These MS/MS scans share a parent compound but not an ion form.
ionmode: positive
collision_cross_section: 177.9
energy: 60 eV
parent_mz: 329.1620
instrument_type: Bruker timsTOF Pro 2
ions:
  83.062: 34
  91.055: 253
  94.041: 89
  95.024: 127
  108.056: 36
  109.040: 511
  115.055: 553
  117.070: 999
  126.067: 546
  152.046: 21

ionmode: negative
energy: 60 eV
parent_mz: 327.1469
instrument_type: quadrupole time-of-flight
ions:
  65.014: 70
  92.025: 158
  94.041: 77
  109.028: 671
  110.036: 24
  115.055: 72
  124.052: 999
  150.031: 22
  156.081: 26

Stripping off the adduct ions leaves 328.1547 from 329.1620 as [M+H]+; 328.1542 from 327.1469 as [M-H]-.
Empirical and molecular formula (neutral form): C17H20N4O3
Give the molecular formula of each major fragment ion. from the [M-H]- precursor, 124.052 C5H6N3O-, 115.055 C9H7-, 109.028 C6H5O2-, 94.041 C4H4N3-, 92.025 C4H2N3-
Structure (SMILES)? C(O)CN(C(=O)Nc1ccnc(OC)n1)C1CCc2ccccc21
